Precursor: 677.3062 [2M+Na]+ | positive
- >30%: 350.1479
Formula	C18H21N3O3
Fragments	350.1479 C18H21N3NaO3+
Instrument	Bruker timsTOF Pro 2
Collision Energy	stepped 20/40/60 eV
Ccs	252.9
